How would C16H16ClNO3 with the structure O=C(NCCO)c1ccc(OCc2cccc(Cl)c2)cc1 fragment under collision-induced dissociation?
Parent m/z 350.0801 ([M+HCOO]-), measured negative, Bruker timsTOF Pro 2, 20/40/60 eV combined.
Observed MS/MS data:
92.026|0.11 120.022|0.29 148.040|0.25 149.048|0.22 304.074|1.00
Collision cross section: 252.1
